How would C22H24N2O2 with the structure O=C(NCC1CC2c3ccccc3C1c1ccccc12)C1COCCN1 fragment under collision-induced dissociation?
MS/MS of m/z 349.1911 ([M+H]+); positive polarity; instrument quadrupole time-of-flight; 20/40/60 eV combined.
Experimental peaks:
mz:
86.0603 91.0546 178.0783 191.0865 204.0938 219.1176 236.1440 349.1929
Abund:
0.51 0.05 0.45 0.07 0.05 0.26 0.55 1.00
CCS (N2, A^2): 185.0
